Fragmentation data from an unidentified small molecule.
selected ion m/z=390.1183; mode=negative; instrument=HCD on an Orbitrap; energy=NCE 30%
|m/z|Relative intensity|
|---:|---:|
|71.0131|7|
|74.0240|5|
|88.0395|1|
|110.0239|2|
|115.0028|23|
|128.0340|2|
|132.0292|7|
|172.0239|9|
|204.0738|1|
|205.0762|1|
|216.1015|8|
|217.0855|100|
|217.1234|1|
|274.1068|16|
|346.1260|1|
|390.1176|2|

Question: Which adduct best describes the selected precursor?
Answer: [M-H]-
Question: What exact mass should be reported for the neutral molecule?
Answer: 391.1267
Question: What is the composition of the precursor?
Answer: C19H20NO8-
Question: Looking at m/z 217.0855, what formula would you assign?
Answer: C13H13O3-
Question: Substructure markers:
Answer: 74.0240 = glycinate
Question: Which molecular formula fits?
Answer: C19H21NO8
Question: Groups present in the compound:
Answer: carboxylic acid; amide; benzene ring
Question: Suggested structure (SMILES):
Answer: CCCc1cc(=O)oc2c(C)c(OCC(=O)NC(CC(=O)O)C(=O)O)ccc12
Question: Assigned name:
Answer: EiM07-16913
